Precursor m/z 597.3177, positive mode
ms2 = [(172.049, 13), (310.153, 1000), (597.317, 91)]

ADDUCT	[2M+Na]+
FORMULA	C16H21N3O2
FRAGMENTS	310.153 C16H21N3NaO2+
NAME	3-[5-(4,4-dimethylcyclohexyl)-1,2,4-oxadiazol-3-yl]-6-methyl-1,2-dihydropyridin-2-one
SMILES	Cc1ccc(-c2noc(C3CCC(C)(C)CC3)n2)c(=O)[nH]1
INSTRUMENT	Bruker timsTOF Pro 2
COLLISION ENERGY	20/40/60 eV combined
CCS	258.6
